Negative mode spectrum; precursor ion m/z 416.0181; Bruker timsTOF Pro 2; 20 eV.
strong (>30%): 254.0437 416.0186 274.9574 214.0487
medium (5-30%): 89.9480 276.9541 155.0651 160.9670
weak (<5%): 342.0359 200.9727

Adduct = [M-H]-
Candidate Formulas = C15H17Cl2N5OS2 (+0.5 ppm), C10H17ClN5O7PS (-5.1 ppm), C15H14Cl2FN5O2S (+5.9 ppm), C9H15F4N3O7S2 (-8.1 ppm), C9H8F5N9OS2 (+9.7 ppm); 260 CHNOPSFCl formulas within 10 ppm
Formula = C15H17Cl2N5OS2
Precursor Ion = C15H16Cl2N5OS2-
Smiles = O=C(CSc1nnc(NC2CCCCC2)s1)Nc1ncc(Cl)cc1Cl
Name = 2-{[5-(cyclohexylamino)-1,3,4-thiadiazol-2-yl]sulfanyl}-N-(3,5-dichloropyridin-2-yl)acetamide
